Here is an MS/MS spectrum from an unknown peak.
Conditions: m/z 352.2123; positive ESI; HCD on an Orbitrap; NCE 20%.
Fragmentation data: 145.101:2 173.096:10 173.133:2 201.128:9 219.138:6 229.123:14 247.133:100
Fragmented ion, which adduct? [M+NH4]+
Monoisotopic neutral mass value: 334.1780
Precursor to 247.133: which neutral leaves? C4H11NO2
Which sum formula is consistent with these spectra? C19H26O5
Ring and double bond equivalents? 7
Substructure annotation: ester; lactone; ketone
Best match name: Arnicolide C
Elucidated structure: CC(C)C(=O)OC1C2C(CC(C)C3C=CC(=O)C31C)OC(=O)C2C
